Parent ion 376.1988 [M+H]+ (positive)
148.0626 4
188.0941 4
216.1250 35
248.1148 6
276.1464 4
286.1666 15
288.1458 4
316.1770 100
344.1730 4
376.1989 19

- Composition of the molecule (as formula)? C18H25N5O4
- Main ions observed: 316.1770 C16H22N5O2+; 286.1666 C15H20N5O+; 248.1148 C11H14N5O2+; 216.1250 C11H14N5+; 188.0941 C9H10N5+
- Predicted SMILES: COC(=O)C1(C)CCCN(c2ncnc3c2ncn3CC2(CO)COC2)C1
- Identify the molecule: methyl 1-(9-{[3-(hydroxymethyl)oxetan-3-yl]methyl}-9H-purin-6-yl)-3-methylpiperidine-3-carboxylate
- Instrument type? Bruker timsTOF Pro 2
- Which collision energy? 40 eV
- Collision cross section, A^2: 190.8
